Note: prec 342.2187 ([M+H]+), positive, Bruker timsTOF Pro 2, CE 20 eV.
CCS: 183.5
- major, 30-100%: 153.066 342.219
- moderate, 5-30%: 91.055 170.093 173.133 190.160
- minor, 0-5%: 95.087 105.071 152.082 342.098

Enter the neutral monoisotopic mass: 341.2103. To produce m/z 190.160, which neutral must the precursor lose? C7H8N2O2. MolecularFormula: C20H27N3O2. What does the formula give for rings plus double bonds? 9. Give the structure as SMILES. Cc1noc(CCCC(=O)NC2CCCCC2Cc2ccccc2)n1. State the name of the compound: N-(2-benzylcyclohexyl)-4-(3-methyl-1,2,4-oxadiazol-5-yl)butanamide.
